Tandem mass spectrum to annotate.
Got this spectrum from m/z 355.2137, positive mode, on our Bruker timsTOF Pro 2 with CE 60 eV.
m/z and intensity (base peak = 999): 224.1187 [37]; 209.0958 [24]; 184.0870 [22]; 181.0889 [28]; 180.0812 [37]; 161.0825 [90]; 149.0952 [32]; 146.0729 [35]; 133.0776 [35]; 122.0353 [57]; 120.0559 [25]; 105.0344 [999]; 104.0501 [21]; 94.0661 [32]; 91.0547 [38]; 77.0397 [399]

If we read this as [M+H]+, the neutral should be 355.2137 - 1.0073 = 354.2064 Da.
10 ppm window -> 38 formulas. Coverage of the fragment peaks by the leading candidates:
C17H27FN4O3 -0.8 ppm, 94%
C20H26N4O2 +2.4 ppm, 100%
C13H23FN10O +6.7 ppm, 97%
C17H30N4O2S -7.1 ppm, 96%
Going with C20H26N4O2 here - most fragments fit it, +2.4 ppm off, RDBE 10.
The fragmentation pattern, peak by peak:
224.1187 C14H14N3+, loss of C6H13NO2
161.0825 C8H9N4+, loss of C12H18O2
149.0952 C10H13O+, loss of C10H14N4O
146.0729 C8H8N3+, loss of C12H19NO2
133.0776 C8H9N2+, loss of C12H18N2O2
122.0353 C5H4N3O+, loss of C15H23NO
105.0344 C7H5O+, loss of C13H22N4O; benzoyl
94.0661 C6H8N+, loss of C14H19N3O2
77.0397 C6H5+, loss of C14H22N4O2; phenyl
Result: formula C20H26N4O2, SMILES CC(C)(C)C(=O)N1CCCC(c2n[nH]cc2NC(=O)c2ccccc2)C1
Chiral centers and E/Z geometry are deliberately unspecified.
